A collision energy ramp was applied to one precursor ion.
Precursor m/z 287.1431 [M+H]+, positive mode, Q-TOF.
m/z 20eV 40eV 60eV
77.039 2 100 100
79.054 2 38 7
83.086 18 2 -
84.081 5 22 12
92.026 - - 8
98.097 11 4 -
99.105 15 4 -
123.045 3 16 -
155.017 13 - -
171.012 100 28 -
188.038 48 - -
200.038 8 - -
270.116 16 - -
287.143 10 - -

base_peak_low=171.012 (C7H7O3S+); base_peak_high=77.039 (C6H5+)
Question: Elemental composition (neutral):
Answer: C13H22N2O3S
Question: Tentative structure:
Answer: CCC(N)(CC)CNS(=O)(=O)c1ccccc1OC
